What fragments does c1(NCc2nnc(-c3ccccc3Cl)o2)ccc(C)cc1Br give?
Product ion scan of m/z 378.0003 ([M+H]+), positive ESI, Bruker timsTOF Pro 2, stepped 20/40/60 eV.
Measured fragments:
s, above 30% of base peak: 119.073 / 181.017 / 197.992 | m, 5-30%: 91.054 / 118.066 / 138.995 / 378.002 | w, below 5%: 110.999 / 138.011
CCS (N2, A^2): 191.4
